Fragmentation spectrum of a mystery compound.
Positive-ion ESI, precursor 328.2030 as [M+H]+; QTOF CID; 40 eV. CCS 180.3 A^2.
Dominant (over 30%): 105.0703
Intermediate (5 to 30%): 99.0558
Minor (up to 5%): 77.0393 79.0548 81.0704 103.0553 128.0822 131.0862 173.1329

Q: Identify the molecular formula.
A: C19H25N3O2
Q: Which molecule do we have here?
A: N-[(5-ethyl-1,3,4-oxadiazol-2-yl)methyl]-1-(2-methylphenyl)cyclohexane-1-carboxamide
Q: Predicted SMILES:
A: CCc1nnc(CNC(=O)C2(c3ccccc3C)CCCCC2)o1
